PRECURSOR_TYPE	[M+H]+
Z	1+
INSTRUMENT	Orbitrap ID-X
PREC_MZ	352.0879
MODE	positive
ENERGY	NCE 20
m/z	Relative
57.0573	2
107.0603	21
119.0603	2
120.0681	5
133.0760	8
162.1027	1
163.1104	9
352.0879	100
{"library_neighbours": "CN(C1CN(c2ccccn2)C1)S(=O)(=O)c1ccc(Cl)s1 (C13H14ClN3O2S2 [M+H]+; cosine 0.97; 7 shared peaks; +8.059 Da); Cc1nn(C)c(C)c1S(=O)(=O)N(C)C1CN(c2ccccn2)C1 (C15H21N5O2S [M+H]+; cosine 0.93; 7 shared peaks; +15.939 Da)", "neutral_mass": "351.0808", "candidate_formulas": "C9H17F3N3O6P (-0.2 ppm), C16H18ClN3O2S (-0.6 ppm), C8H13F4N5O6 (+1.2 ppm), C9H9F4N9O2 (-2.6 ppm), C17H10F5N3 (+3.2 ppm); 52 CHNOPSFCl formulas within 5 ppm", "formula": "C16H18ClN3O2S", "smiles": "Clc1cccc(S(=O)(=O)N(C)C2CN(c3ccccn3)C2)c1C"}
